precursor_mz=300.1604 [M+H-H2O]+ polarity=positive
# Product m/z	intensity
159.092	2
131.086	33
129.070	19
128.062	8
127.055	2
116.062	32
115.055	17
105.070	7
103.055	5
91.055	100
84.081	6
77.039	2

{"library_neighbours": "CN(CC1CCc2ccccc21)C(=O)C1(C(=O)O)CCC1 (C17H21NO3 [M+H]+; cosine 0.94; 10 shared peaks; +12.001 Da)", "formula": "C18H23NO4", "smiles": "O=C(O)CC1CN(C(=O)C2(Cc3ccccc3)CCC2)CCO1", "name": "2-[4-(1-benzylcyclobutanecarbonyl)morpholin-2-yl]acetic acid", "instrument": "Bruker timsTOF Pro 2", "collision_energy": "60 eV", "ccs": "171.0"}
